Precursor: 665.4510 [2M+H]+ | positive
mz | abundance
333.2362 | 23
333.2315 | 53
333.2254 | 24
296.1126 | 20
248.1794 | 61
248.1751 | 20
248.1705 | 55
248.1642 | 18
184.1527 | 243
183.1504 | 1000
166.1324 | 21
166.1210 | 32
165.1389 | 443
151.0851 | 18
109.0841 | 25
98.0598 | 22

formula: C18H28N4O2
groups: amide, lactam, piperidine, pyrazole
smiles: N1(C(=O)CCc2cnn(C)c2C)CCCCC1CN1CCCC1=O
instrument: Bruker timsTOF Pro 2
collision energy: 60 eV
ccs: 252.5
